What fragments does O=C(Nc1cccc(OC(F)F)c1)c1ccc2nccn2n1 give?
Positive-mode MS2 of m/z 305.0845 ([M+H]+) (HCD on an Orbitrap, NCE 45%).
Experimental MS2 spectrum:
120.055:100[C6H6N3+] 158.041:47[C7H6F2NO+] 186.036:24[C8H6F2NO2+] 171.036:11 305.084:9[C14H11F2N4O2+] 110.040:8[C6H5FN+] 210.066:5 161.041:3 123.035:2
